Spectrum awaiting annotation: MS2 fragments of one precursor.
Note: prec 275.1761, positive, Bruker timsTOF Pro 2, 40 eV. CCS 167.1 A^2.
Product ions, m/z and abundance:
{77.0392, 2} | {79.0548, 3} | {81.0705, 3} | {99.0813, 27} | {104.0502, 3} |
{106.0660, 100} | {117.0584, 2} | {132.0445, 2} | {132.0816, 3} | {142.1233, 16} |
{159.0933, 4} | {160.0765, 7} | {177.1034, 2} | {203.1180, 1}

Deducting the [M+H]+ adduct from the precursor gives 275.1761 - 1.0073 = 274.1688 Da.
9 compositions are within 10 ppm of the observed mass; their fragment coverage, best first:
C16H22N2O2 +2.5 ppm, 100%
C9H19FN8O +8.2 ppm, 95%
C9H22N8S 0.0 ppm, 62%
C13H23FN2O3 -1.6 ppm, 28%
Selected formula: C16H22N2O2 (error +2.5 ppm, RDBE 7).
Key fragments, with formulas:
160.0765 C10H10NO+, loss of C6H13NO
159.0933 C10H11N2+, loss of C6H12O2
142.1233 C8H16NO+, loss of C8H7NO
132.0816 C9H10N+, loss of C7H13NO2
106.0660 C7H8N+, loss of C9H15NO2
99.0813 C6H11O+, loss of C10H12N2O
79.0548 C6H7+, loss of C10H16N2O2
Bond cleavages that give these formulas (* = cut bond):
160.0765 *C1CCN(c2ccccc2)C1=O
142.1233 *CC(*)NC(C)C1CCCO1
106.0660 *CN(*)c1ccccc1
99.0813 *C(C)C1CCCO1
Taken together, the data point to CC(NC1CCN(c2ccccc2)C1=O)C1CCCO1 (C16H22N2O2).
